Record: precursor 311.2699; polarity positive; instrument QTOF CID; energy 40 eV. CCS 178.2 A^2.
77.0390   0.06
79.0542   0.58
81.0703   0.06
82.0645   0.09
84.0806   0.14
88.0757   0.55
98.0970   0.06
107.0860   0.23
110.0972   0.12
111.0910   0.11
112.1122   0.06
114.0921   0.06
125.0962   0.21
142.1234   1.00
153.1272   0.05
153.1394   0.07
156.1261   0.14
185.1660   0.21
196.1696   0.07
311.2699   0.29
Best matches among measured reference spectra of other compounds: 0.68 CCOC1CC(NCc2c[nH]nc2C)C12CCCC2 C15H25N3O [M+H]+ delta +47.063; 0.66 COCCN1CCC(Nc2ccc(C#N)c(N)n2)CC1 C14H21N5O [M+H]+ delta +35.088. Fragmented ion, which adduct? [M+H]+. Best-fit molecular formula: C18H34N2O2. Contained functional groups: methoxy, secondary amine, tertiary amine, piperidine. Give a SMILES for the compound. CCOC1CC(NC2CCN(CCOC)CC2)C12CCCC2. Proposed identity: N-{3-ethoxyspiro[3.4]octan-1-yl}-1-(2-methoxyethyl)piperidin-4-amine.
